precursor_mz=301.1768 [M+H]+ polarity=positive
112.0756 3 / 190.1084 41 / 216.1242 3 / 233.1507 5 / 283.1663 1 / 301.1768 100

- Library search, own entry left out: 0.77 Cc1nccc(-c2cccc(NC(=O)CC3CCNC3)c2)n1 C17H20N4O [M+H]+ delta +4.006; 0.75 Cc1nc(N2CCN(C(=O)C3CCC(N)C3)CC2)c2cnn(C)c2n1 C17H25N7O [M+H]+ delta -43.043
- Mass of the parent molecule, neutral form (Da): 300.1699
- Formulas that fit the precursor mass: C15H20N6O (-1.1 ppm), C14H24N2O5 (+3.3 ppm), C12H26F2N2O2S (+4.1 ppm), C12H21FN6O2 (-4.9 ppm); 10 CHNOPSFCl formulas within 5 ppm
- Neutral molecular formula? C15H20N6O
- Which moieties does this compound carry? amide, pyrrolidine, pyrazole, pyrimidine
- Elucidated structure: O=C(NCCn1ncc2c(N3CCCC3)ncnc21)C1CC1
- Instrument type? Orbitrap ID-X
- Energy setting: NCE 20
